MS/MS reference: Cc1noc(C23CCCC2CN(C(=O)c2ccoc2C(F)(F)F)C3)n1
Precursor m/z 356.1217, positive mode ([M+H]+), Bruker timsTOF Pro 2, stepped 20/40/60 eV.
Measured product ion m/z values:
77.040|0.02  91.055|0.03  93.070|0.04  107.011|0.06[C4H2F3+]  117.015|0.03  120.009|0.05  135.006|0.31[C5H2F3O+]  145.010|0.09[C6H3F2O2+]  163.001|1.00[C6H2F3O2+]  172.021|0.02  199.032|0.12  212.071|0.02  336.116|0.87[C16H16F2N3O3+]  356.122|0.67[C16H17F3N3O3+]
